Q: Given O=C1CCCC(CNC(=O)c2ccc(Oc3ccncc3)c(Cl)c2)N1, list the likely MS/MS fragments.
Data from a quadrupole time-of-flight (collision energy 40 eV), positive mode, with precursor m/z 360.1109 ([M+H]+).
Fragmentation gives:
strong (>30%): 205.0295 232.0164 360.1111
medium (5-30%): 204.0218 250.0274 342.1003
CCS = 185.1
